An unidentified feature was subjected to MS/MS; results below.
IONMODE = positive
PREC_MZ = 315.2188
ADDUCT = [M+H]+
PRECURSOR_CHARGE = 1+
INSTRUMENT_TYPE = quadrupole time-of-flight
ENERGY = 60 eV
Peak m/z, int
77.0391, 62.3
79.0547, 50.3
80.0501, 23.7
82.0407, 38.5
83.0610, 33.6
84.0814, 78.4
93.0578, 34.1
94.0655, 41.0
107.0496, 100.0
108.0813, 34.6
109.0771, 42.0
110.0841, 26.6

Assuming [M+H]+, what neutral mass results? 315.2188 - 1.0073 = 314.2115 Da.
The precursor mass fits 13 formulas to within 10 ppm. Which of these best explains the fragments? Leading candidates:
C15H27FN4O2 -0.9 ppm, 100%
C16H31N2O2P -2.5 ppm, 100%
C18H26N4O +2.7 ppm, 100%
Equal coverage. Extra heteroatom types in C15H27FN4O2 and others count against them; C18H26N4O stands (+2.7 ppm, RDBE 8).
The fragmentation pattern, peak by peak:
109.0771 C6H9N2+, loss of C12H18N2O
107.0496 C7H7O+, loss of C11H20N4
84.0814 C5H10N+, loss of C13H17N3O
79.0547 C6H7+, loss of C12H20N4O
77.0391 C6H5+, loss of C12H22N4O; phenyl
Substructures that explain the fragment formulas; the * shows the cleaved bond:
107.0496 *Cc1ccccc1O*
79.0547 *c1ccccc1*
77.0391 *c1ccccc1*
With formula C18H26N4O, the structure that explains the spectrum is CC1(C)CN(Cc2cn(C(C)(C)C)nn2)Cc2ccccc2O1.
